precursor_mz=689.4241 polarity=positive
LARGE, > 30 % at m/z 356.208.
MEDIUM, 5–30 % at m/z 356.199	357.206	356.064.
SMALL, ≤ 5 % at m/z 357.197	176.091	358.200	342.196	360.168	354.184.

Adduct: [2M+Na]+
Formula: C17H27N5O2
Groups: amide, tertiary amine, piperidine, morpholine
Smiles: CC1CN(C(=O)CN2CCC(c3nnc4n3CCC4)CC2)CCO1
Instrument: Bruker timsTOF Pro 2
Collision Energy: 40 eV
Ccs: 263.6
